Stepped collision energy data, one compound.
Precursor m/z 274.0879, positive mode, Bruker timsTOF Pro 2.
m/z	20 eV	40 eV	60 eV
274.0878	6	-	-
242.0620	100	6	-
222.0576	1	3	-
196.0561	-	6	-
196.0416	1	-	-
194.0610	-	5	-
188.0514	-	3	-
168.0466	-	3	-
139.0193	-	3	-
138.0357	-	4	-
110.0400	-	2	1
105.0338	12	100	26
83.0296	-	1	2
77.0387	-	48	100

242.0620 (C14H9FNO2+) rules the low-energy spectrum, and 77.0387 (C6H5+) rules the high-energy one.
{"adduct": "[M+H]+", "fragments": "242.0620 C14H9FNO2+; 105.0338 C7H5O+; 77.0387 C6H5+", "formula": "C15H12FNO3", "smiles": "c1ccccc1C(=O)Nc1cc(C(=O)OC)ccc1F", "name": "methyl 3-benzamido-4-fluorobenzoate"}
